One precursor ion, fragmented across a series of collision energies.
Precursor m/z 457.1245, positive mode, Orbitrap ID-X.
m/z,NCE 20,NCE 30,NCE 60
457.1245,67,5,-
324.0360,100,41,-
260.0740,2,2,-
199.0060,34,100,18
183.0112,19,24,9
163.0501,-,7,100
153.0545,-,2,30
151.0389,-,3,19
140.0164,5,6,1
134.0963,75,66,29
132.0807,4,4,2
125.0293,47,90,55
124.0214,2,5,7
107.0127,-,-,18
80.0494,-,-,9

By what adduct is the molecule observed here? [M+H]+
Determine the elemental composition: C23H24N2O4S2
Propose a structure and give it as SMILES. O=S(=O)(NCC(c1ccsc1)N1CCc2ccccc2C1)c1ccc2c(c1)OCCO2
